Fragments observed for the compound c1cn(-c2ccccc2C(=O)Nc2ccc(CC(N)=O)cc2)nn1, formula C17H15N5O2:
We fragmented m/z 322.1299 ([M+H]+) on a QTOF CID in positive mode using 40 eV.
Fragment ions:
big peaks, >30%: 116.0500 [C8H6N+]. mid-size peaks, 5-30%: 144.0449 [C9H6NO+], 89.0392 [C7H5+], 143.0610, 106.0656 [C7H8N+]. small peaks, <5%: 104.0259, 118.0654 [C8H8N+], 249.1022, 175.0874, 130.0654, 231.0922, 91.0546 [C7H7+], 221.1087, 120.0449 [C7H6NO+].
CCS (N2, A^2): 166.9
